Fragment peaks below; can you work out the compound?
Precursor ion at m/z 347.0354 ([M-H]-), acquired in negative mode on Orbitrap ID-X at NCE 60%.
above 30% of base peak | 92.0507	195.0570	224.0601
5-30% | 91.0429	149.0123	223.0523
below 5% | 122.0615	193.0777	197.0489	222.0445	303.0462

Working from [M-H]-: M = 347.0354 + 1.0073 = 348.0427 Da.
There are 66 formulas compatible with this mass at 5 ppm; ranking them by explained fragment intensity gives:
C8H9F5N6O2S -0.3 ppm, 100%
C15H10ClFN4O3 +0.4 ppm, 100%
C14H10FN4O4P +0.9 ppm, 100%
C15H12N2O6S +3.1 ppm, 100%
Tied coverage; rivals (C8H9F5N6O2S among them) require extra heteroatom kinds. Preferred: C15H12N2O6S, +3.1 ppm, RDBE 11.
Given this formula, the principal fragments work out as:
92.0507 C6H6N-, loss of C9H5NO6S
91.0429 C6H5N-, loss of C9H6NO6S
Hence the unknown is O=C(O)c1ccccc1NS(=O)(=O)c1ccc2c(c1)oc(=O)n2C, corresponding to C15H12N2O6S.
